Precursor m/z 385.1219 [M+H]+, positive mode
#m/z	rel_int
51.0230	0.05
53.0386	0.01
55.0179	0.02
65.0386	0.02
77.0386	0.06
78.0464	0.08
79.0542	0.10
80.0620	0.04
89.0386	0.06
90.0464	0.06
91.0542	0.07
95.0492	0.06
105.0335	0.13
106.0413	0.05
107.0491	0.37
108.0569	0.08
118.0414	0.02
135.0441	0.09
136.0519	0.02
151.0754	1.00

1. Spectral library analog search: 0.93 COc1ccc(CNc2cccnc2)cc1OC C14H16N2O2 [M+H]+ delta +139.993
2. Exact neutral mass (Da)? 384.1144
3. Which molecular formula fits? C20H20N2O4S
4. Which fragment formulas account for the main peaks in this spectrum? 151.0754 C9H11O2+; 135.0441 C8H7O2+; 108.0569 C7H8O+; 107.0491 C7H7O+; 105.0335 C7H5O+; 91.0542 C7H7+; 79.0542 C6H7+; 78.0464 C6H6+
5. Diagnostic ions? 107.0491 = hydroxybenzyl; 91.0542 = benzyl/tropylium; 77.0386 = phenyl
6. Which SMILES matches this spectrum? COc1ccc(CNCc2csc(-c3ccc4c(c3)OCO4)n2)cc1OC
7. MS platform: Orbitrap ID-X, MSn scans merged into one pseudo-MS2
8. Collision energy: stepped or merged NCE 15/20/40/60
